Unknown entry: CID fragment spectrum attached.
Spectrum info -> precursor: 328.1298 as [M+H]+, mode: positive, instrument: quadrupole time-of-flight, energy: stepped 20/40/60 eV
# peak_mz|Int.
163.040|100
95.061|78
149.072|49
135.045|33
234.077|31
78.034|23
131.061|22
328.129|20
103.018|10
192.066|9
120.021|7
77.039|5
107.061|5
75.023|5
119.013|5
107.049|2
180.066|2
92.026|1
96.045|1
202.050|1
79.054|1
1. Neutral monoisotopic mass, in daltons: 327.1219
2. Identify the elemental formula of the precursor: C17H18N3O4+
3. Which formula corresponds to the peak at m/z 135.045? C8H7O2+
4. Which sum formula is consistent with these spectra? C17H17N3O4
5. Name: methyl 3-({2-[(pyridin-2-yl)carbamoyl]ethyl}carbamoyl)benzoate
6. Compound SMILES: c1cccnc1NC(=O)CCNC(=O)c1cccc(C(=O)OC)c1
